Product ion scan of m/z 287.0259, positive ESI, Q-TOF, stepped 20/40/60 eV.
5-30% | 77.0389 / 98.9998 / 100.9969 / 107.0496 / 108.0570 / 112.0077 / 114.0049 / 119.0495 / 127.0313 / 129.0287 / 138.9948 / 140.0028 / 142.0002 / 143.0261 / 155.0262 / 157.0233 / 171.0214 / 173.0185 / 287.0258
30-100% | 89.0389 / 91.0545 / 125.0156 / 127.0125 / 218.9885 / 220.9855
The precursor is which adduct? [M+H]+
Label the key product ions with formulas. 218.9885 C8H8ClO3S+; 155.0262 C8H8ClO+; 140.0028 C7H5ClO+; 127.0313 C7H8Cl+; 125.0156 C7H6Cl+; 91.0545 C7H7+; 89.0389 C7H5+; 77.0389 C6H5+
Fragment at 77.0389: C6H5+
Fingerprint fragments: 125.0156 = chlorobenzyl, 77.0389 = phenyl
Formula: C11H11ClN2O3S
Does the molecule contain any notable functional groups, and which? methoxy; benzene ring; imidazole; aryl chloride
Any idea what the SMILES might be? COc1cc(C)c(Cl)cc1S(=O)(=O)n1ccnc1
